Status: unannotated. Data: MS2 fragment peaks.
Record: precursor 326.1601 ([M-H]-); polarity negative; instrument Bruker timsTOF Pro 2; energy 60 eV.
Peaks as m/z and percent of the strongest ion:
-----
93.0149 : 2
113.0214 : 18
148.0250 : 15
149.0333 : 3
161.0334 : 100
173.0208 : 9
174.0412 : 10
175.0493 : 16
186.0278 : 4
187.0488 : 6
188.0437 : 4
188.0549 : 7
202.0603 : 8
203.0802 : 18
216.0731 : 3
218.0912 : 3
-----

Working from [M-H]-: M = 326.1601 + 1.0073 = 327.1674 Da.
10 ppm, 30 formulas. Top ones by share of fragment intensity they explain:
C10H26FN7S2 -0.4 ppm, 86%
C10H26N5O5P +0.7 ppm, 86%
C15H20F3N5 +0.9 ppm, 92%
C9H22FN7O5 +2.2 ppm, 86%
C15H20F3N5 (+0.9 ppm, RDBE 7) gives the best fit to the product ions.
The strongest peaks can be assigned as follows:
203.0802 C9H10F3N2-, loss of C6H9N3
175.0493 C7H6F3N2-, loss of C8H13N3
174.0412 C7H5F3N2-, loss of C8H14N3
161.0334 C6H4F3N2-, loss of C9H15N3
148.0250 C5H3F3N2-, loss of C10H16N3
Product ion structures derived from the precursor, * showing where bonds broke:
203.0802 *CCCC(C*)c1cc(C(F)(F)F)[nH]n1
148.0250 *C(*)c1cc(C(F)(F)F)[nH]n1
The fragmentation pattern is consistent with Cn1cc(CCN2CCCC(c3cc(C(F)(F)F)[nH]n3)C2)cn1, formula C15H20F3N5.
